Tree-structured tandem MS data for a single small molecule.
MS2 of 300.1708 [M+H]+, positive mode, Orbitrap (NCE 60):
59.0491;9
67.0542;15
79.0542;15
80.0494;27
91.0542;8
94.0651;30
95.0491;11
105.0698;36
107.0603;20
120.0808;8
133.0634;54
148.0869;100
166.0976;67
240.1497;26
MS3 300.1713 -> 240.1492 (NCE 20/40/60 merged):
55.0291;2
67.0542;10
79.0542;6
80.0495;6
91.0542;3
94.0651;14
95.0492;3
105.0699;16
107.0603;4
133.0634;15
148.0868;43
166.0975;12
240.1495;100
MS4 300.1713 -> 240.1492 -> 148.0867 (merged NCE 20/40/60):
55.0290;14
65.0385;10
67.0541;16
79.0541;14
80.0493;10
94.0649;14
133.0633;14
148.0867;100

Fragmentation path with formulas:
C17H22N3O2+ -(C2H4O2)-> C15H18N3+ -(C7H8)-> C8H10N3+
Molecular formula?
C17H21N3O2
Write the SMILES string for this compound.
COC(=O)C1CCc2nnc(Cc3ccccc3C)n2CC1
